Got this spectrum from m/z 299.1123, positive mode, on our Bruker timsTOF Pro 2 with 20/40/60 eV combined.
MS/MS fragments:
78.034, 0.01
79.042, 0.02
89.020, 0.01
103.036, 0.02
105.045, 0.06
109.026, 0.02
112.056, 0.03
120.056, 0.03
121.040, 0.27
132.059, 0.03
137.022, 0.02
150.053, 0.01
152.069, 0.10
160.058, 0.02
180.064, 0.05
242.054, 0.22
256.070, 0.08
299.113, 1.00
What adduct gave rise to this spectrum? [M+H]+
So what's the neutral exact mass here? 298.1041
Q: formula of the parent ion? C13H14F3N4O+
Fragment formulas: 256.070 C11H9F3N3O+; 242.054 C10H7F3N3O+; 152.069 C6H9F3N+; 121.040 C6H5N2O+
Which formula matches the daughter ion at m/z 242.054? C10H7F3N3O+
Neutral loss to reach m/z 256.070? C2H5N
Identify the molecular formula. C13H13F3N4O
Index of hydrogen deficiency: 8
Which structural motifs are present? tertiary amine, pyridine, pyrrolidine, trifluoromethyl
Can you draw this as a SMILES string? CN1CC(c2nc(-c3ccncc3)no2)C(C(F)(F)F)C1
